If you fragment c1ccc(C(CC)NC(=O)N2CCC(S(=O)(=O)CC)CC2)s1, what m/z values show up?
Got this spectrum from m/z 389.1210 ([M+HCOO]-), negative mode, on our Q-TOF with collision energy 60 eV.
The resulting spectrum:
63.9608 14 O2S-
82.9958 90 C4H3S-
93.0011 100 C2H5O2S-
123.0287 11
148.0427 10 C5H10NO2S-
149.0568 6
CCS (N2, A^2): 198.8
